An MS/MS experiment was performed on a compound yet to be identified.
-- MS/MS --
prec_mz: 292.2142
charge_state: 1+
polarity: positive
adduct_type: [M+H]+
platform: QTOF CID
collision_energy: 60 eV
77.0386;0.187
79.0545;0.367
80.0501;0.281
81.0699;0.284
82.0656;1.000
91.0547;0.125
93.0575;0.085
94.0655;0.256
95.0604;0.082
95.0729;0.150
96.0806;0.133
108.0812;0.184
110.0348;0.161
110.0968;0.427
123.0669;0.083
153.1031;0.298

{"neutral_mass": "291.2059", "precursor_ion": "C15H26N5O+", "fragments": "153.1031 C8H13N2O+; 110.0968 C7H12N+; 94.0655 C6H8N+; 82.0656 C5H8N+; 81.0699 C6H9+; 80.0501 C5H6N+; 79.0545 C6H7+; 77.0386 C6H5+", "formula": "C15H25N5O", "rdbe": "6", "groups": "amide; tertiary amine; piperidine", "smiles": "Cc1c(C(=O)N(C)C2CN3CCC2CC3)nnn1C(C)C"}
